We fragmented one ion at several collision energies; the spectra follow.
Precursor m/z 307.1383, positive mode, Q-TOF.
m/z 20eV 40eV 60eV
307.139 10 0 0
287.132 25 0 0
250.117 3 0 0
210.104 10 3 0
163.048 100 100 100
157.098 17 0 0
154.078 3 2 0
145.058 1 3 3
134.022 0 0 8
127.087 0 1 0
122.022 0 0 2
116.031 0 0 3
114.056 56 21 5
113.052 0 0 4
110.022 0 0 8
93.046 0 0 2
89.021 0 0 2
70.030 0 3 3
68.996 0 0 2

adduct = [M+H]+
formula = C12H17F3N4O2
smiles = CN(Cc1cn(C)nc1C(F)(F)F)C(=O)N1CCOCC1
name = N-methyl-N-{[1-methyl-3-(trifluoromethyl)-1H-pyrazol-4-yl]methyl}morpholine-4-carboxamide
